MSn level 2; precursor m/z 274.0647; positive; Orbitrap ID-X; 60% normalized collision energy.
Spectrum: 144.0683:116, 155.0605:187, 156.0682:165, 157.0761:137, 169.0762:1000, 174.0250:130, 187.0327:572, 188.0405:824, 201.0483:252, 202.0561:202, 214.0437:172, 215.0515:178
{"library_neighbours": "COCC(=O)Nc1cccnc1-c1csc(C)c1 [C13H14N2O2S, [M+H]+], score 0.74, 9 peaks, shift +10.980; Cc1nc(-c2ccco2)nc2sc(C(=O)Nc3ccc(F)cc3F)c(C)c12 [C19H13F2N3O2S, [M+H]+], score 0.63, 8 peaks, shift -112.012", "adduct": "[M+H]+", "formula": "C13H11N3O2S", "precursor_ion": "C13H12N3O2S+", "fragments": "214.0437 C11H8N3S+", "smiles": "s1cnc(C)c1-c1nc2ccccc2n1CC(=O)O"}
